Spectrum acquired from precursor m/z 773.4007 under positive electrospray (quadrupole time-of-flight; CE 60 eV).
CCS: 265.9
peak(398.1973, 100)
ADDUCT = [2M+Na]+
NEUTRAL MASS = 375.2059
FORMULA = C22H25N5O
